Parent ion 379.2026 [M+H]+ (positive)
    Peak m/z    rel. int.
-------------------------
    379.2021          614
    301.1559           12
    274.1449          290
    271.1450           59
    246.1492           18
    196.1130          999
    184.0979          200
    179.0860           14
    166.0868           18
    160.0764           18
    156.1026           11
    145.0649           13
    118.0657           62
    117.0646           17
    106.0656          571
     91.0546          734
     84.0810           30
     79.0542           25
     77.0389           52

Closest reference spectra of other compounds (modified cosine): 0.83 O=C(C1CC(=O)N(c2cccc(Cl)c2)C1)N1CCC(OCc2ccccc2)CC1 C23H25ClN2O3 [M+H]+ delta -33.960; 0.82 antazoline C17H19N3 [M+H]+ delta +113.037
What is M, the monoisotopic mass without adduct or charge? 378.1943
Molecular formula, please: C23H26N2O3
Is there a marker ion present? 91.0546 = benzyl/tropylium; 84.0810 = tetrahydropyridinium (piperidine type); 77.0389 = phenyl
Q: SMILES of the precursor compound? O=C(C1CC(=O)N(c2ccccc2)C1)N1CCC(OCc2ccccc2)CC1
Instrument: Bruker timsTOF Pro 2
Which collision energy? 20/40/60 eV combined
CCS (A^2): 186.8
